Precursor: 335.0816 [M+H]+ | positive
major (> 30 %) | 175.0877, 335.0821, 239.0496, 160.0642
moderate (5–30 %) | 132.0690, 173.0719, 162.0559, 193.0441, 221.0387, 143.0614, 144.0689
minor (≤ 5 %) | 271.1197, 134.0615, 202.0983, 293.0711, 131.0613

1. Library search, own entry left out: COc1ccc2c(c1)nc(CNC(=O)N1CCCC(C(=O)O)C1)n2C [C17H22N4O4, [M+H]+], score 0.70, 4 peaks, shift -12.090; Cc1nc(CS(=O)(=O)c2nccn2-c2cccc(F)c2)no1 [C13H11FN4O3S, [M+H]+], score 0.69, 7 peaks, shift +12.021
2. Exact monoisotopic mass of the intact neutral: 334.0736
3. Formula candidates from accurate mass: C8H20Cl2N6O2S (-0.7 ppm), C14H14N4O4S (+2.2 ppm), C9H14F4N4O3S (+6.1 ppm); 99 CHNOPSFCl formulas within 10 ppm
4. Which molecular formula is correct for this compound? C14H14N4O4S
5. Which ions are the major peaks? 239.0496 C10H11N2O3S+, 221.0387 C10H9N2O2S+, 193.0441 C9H9N2OS+, 175.0877 C10H11N2O+, 173.0719 C10H9N2O+, 160.0642 C9H8N2O+, 143.0614 C9H7N2+, 132.0690 C8H8N2+
6. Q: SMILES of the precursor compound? o1nc(CS(=O)(=O)c2nccn2-c2cccc(OC)c2)nc1C
7. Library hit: 3-({[1-(3-methoxyphenyl)-1H-imidazol-2-yl]sulfonyl}methyl)-5-methyl-1,2,4-oxadiazole
8. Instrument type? Bruker timsTOF Pro 2
9. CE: 20/40/60 eV combined
10. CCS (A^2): 170.6
